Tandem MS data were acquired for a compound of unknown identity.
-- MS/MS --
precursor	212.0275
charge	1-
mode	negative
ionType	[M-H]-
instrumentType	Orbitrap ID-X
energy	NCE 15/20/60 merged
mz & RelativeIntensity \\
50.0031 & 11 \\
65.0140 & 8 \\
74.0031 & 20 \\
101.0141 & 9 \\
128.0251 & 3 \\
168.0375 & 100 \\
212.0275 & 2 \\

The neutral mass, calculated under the [M-H]- assumption, is 212.0275 + 1.0073 = 213.0348 Da.
6 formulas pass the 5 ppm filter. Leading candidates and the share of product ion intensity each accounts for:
C8H5F2N3O2 -1.0 ppm, 100%
C13H8ClN +1.2 ppm, 20%
C9H9FNO2P -3.4 ppm, 87%
C10H9ClFNO -4.2 ppm, 20%
C11H4FN3O +4.4 ppm, 33%
Result: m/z 101.0141 explained (C6HN2-, C8H5F2N3O2); not explained (C9H9FNO2P).
The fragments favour C8H5F2N3O2 (-1.0 ppm; RDBE 7).
Major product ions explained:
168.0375 C7H4F2N3-, loss of carbon dioxide (CO2)
128.0251 C7H2N3-, loss of CH2F2O2
101.0141 C6HN2-, loss of C2H3F2NO2
Likely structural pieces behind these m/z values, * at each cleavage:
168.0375 *c1cc2nc(C(F)F)ccn2n1
Identified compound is 5-(DIFLUOROMETHYL)PYRAZOLO[1,5-A]PYRIMIDINE-2-CARBOXYLIC ACID; C8H5F2N3O2; OC(=O)c1cc2nc(C(F)F)ccn2n1
